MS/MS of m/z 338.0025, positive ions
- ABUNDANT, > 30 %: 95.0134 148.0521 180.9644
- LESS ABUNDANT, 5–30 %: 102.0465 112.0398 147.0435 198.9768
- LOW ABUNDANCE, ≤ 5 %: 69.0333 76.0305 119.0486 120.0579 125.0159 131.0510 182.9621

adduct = [M+H]+
formula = C14H12BrNO4
precursor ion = C14H13BrNO4+
fragments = 180.9644 C8H6Br+; 148.0521 C9H8O2+; 95.0134 C5H3O2+
smiles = CC(NC(=O)c1ccco1)(C(=O)O)c1cccc(Br)c1
instrument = Bruker timsTOF Pro 2
collision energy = 40 eV
ccs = 237.9
